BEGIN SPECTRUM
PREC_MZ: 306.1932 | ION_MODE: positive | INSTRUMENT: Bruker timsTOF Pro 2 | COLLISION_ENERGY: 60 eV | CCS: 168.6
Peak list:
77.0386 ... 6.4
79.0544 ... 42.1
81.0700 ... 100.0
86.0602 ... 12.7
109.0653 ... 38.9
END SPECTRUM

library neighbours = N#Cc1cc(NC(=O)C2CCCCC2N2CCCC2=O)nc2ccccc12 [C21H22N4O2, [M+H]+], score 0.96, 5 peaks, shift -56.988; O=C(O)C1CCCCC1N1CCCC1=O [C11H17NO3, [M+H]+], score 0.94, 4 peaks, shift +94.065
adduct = [M+H]+
formula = C15H23N5O2
rdbe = 7
groups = amide, lactam
name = rac-(1R,2S)-N-[(3-methyl-1H-1,2,4-triazol-5-yl)methyl]-2-(2-oxopyrrolidin-1-yl)cyclohexane-1-carboxamide
smiles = Cc1n[nH]c(CNC(=O)C2CCCCC2N2CCCC2=O)n1
